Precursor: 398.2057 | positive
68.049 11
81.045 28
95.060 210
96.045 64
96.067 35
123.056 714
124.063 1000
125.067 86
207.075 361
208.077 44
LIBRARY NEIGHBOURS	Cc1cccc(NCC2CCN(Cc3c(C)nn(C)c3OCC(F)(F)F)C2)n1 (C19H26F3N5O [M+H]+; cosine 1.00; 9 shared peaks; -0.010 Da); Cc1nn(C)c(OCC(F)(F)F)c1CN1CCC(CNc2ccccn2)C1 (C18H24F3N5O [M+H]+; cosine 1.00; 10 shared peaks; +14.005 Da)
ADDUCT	[M+H]+
CANDIDATE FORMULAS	C15H24FN9O3 (-0.5 ppm), C12H28ClF4N7O (+1.1 ppm), C20H26F3N3O2 (+1.8 ppm), C19H31ClF3NO2 (-2.8 ppm); 70 CHNOPSFCl formulas within 10 ppm
FORMULA	C20H26F3N3O2
FRAGMENTS	207.075 C8H10F3N2O+, 124.063 C6H8N2O+, 123.056 C6H7N2O+
SMILES	Cc1nn(C)c(OCC(F)(F)F)c1CN1CCC(OCc2ccccc2)CC1
INSTRUMENT	Bruker timsTOF Pro 2
COLLISION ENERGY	60 eV
CCS	192.3
